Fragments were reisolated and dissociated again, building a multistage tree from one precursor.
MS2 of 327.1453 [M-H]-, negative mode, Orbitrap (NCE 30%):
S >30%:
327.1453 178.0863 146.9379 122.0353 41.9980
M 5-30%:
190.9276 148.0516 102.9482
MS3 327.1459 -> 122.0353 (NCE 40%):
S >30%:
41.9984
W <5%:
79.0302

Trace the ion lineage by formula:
C17H19N4O3- -(C12H15NO2)-> C5H4N3O-
State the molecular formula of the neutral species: C17H20N4O3. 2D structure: CC(C)Oc1ccc(C(=O)NCCNC(=O)c2cnccn2)cc1. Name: N-{2-[(4-isopropoxybenzoyl)amino]ethyl}-2-pyrazinecarboxamide.
